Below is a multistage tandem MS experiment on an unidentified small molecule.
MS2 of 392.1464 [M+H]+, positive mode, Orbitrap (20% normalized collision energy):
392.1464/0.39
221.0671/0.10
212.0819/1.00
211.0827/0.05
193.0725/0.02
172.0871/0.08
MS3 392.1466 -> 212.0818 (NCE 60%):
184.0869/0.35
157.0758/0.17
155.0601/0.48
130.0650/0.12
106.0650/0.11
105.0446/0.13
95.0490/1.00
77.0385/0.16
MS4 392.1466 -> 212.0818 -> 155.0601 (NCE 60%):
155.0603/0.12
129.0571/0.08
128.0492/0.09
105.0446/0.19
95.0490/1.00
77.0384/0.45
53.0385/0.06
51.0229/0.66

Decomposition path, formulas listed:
C19H18N7O3+ -(C7H8N4O2)-> C12H10N3O+ -(C2H3NO)-> C10H7N2+
Q: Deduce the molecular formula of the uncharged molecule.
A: C19H17N7O3
Q: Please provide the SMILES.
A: Cn1c(=O)n(C)c(=O)c2c1ncn2CC(=O)Nc1ccc(-c2ccccc2)nn1
